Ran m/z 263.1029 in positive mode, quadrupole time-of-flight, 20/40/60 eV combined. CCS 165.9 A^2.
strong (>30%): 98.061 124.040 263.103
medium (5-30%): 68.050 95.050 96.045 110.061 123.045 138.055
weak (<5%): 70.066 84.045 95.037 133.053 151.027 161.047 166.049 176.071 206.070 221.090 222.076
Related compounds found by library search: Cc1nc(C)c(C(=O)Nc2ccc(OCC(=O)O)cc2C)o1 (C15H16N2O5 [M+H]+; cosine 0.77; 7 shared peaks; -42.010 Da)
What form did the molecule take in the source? [M+H]+
Candidate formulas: C13H14N2O4 (+1.0 ppm), C8H15ClN6O2 (+4.3 ppm), C11H19O5P (-5.3 ppm), C12H19ClO4 (-6.0 ppm), C13H17ClF2O (+7.7 ppm); 21 CHNOPSFCl formulas within 10 ppm
Neutral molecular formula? C13H14N2O4
Suggested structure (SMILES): COc1ccc(O)c(NC(=O)c2oc(C)nc2C)c1
